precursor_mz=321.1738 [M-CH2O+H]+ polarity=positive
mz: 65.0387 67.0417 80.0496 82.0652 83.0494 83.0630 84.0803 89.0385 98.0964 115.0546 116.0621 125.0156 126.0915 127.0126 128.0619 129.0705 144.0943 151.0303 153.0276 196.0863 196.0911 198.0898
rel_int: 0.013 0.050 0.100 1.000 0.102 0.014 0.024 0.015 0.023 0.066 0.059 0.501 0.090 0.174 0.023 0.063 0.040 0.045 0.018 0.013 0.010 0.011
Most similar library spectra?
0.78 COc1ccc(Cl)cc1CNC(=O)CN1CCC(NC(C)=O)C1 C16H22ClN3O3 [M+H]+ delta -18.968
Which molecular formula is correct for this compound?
C17H26N4O2S
Major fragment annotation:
126.0915 C7H12NO+; 125.0156 C5H5N2S+; 83.0494 C5H7O+; 82.0652 C5H8N+; 80.0496 C5H6N+
Diagnostic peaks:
84.0803 = tetrahydropyridinium (piperidine type)
2D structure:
C1CCCCC1NC(=O)NC1CCN(C(=O)c2csc(C)n2)CC1
Compound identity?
1-cyclohexyl-3-[1-(2-methyl-1,3-thiazole-4-carbonyl)piperidin-4-yl]urea
Instrument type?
Bruker timsTOF Pro 2
Which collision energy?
60 eV
CCS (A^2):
170.9
